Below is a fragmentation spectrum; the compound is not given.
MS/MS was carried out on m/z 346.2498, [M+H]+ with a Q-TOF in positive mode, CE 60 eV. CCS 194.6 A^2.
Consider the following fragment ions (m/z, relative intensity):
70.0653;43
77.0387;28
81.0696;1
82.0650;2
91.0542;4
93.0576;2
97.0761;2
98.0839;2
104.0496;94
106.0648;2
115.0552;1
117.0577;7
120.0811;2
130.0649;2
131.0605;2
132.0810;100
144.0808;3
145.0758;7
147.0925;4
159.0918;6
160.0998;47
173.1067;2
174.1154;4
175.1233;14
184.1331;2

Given [M+H]+, one obtains M = 346.2498 - 1.0073 = 345.2425 Da.
How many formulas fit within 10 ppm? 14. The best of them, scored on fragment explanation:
C20H31N3O2 +2.6 ppm, 99%
C13H28FN9O +7.1 ppm, 40%
C25H31N -9.1 ppm, 76%
Flag: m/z 160.0998 has no C25H31N-derived formula; C20H31N3O2 gives C10H12N2+.
Result: C20H31N3O2 explains the most MS/MS signal at +2.6 ppm, RDBE 7.
Fragment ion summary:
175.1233 C11H15N2+, loss of C9H17NO2
160.0998 C10H12N2+, loss of C10H20NO2
132.0810 C9H10N+, loss of C11H22N2O2
117.0577 C8H7N+, loss of C12H25N2O2
104.0496 C7H6N+, loss of C13H26N2O2
77.0387 C6H5+, loss of C14H27N3O2; phenyl
70.0653 C4H8N+, loss of C16H24N2O2
The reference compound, COCC1CCN(C(=O)CCN2CCN(c3ccccc3)CC2)CC1, has the formula C20H31N3O2.
